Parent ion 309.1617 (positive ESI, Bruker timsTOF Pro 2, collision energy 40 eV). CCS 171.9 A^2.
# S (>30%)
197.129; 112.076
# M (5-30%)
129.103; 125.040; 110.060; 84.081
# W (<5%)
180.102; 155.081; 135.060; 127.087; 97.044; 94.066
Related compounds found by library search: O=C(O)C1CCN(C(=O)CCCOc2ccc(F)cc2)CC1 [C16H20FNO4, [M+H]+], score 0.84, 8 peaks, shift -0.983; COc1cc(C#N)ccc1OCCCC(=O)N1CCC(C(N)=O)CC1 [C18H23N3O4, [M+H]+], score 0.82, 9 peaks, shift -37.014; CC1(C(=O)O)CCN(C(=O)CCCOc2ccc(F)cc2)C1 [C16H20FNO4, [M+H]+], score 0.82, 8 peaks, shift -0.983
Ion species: [M+H]+
Identify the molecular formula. C16H21FN2O3
What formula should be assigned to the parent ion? C16H22FN2O3+
Diagnostic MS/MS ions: 84.081 = tetrahydropyridinium (piperidine type)
What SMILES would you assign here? NC(=O)C1CCN(C(=O)CCCOc2ccc(F)cc2)CC1
